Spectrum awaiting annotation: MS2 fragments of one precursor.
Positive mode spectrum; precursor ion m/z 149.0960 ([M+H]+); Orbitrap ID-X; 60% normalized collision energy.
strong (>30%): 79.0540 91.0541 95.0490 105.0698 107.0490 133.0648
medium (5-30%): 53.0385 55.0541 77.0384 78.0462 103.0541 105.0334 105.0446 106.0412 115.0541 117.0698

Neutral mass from [M+H]+: 149.0960 - 1.0073 = 148.0887 Da.
Candidate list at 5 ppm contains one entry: C10H12O (-0.6 ppm, RDBE 5).
Assigned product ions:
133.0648 C9H9O+, loss of CH4
117.0698 C9H9+, loss of CH4O
107.0490 C7H7O+, loss of propene (C3H6)
106.0412 C7H6O+, loss of C3H7
105.0698 C8H9+, loss of C2H4O
91.0541 C7H7+, loss of C3H6O
79.0540 C6H7+, loss of C4H6O
78.0462 C6H6+, loss of C4H7O
77.0384 C6H5+, loss of C4H8O
Portions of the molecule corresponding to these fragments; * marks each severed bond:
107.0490 *c1cccc(=O)cc1
106.0412 *c1cccc(=O)cc1
Pretty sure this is Nezukone, C10H12O, SMILES CC(C)c1cccc(=O)cc1.
Assign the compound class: Tropones
